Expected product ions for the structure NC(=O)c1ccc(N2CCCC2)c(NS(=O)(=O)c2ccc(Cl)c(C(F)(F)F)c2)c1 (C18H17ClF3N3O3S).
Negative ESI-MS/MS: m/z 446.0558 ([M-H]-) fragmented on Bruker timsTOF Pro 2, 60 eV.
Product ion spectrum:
strong (>30%): 178.988 [C7H3ClF3-]
medium (5-30%): 150.067 [C7H8N3O-] 160.052 [C8H6N3O-] 174.067 [C9H8N3O-] 176.083 [C9H10N3O-] 194.983 204.114 [C11H14N3O-] 242.950 [C7H3ClF3O2S-]
weak (<5%): 135.057 [C7H7N2O-] 159.007 202.098 [C11H12N3O-] 446.055 [C18H16ClF3N3O3S-]
